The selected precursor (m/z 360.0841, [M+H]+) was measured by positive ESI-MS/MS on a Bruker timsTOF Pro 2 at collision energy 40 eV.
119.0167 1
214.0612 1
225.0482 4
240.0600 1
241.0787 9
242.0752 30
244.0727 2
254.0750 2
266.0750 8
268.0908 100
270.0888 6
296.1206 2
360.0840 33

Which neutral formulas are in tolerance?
C25H13NS (-0.1 ppm), C17H17N3O2S2 (+1.7 ppm), C14H13ClF3N5O (+2.1 ppm), C9H19ClF4N3O3P (-5.7 ppm); 118 CHNOPSFCl formulas within 10 ppm
Give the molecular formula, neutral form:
C17H17N3O2S2
Major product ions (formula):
268.0908 C15H14N3S+; 266.0750 C15H12N3S+; 242.0752 C13H12N3S+; 225.0482 C13H9N2S+
Title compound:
3-{[5-(4-methylphenyl)thieno[2,3-d]pyrimidin-4-yl]amino}-1lambda6-thiolane-1,1-dione
Structure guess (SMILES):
Cc1ccc(-c2csc3ncnc(NC4CCS(=O)(=O)C4)c23)cc1
